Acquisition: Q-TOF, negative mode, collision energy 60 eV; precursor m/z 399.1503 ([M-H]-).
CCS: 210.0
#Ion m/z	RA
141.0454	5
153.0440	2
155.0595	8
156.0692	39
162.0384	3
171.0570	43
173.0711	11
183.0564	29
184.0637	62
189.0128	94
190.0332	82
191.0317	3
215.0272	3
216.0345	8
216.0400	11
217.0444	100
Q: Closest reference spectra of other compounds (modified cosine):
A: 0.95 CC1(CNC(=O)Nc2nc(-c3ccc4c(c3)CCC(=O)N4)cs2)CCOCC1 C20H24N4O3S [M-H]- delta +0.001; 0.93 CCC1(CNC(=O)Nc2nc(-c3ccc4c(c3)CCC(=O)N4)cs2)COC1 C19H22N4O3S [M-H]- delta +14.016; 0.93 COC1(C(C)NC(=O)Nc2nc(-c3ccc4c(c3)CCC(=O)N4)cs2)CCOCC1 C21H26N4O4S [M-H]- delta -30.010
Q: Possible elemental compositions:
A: C20H24N4O3S (+1.7 ppm), C12H20N10O6 (+2.1 ppm), C14H26ClF5N2O3 (+5.9 ppm); 131 CHNOPSFCl formulas within 10 ppm
Q: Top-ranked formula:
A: C20H24N4O3S
Q: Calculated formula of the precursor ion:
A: C20H23N4O3S-
Q: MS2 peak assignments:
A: 217.0444 C11H9N2OS-
Q: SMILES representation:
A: CC(CC1CCOC1)NC(=O)Nc1nc(-c2ccc3c(c2)CCC(=O)N3)cs1
Q: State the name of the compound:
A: 1-[4-(2-oxo-1,2,3,4-tetrahydroquinolin-6-yl)-1,3-thiazol-2-yl]-3-[1-(oxolan-3-yl)propan-2-yl]urea
